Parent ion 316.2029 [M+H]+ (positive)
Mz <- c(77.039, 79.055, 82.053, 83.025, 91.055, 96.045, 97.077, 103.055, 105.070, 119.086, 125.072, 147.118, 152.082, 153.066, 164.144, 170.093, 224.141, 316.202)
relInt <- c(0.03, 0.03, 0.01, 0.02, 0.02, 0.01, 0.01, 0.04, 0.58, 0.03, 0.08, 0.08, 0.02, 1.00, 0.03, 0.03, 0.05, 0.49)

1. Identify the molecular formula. C18H25N3O2
2. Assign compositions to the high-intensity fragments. 224.141 C11H18N3O2+, 153.066 C7H9N2O2+, 147.118 C11H15+, 125.072 C6H9N2O+, 119.086 C9H11+
3. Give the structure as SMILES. Cc1noc(CCCC(=O)NCC(C)(C)c2ccccc2C)n1
4. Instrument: Bruker timsTOF Pro 2
5. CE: stepped 20/40/60 eV
6. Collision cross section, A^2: 176.9
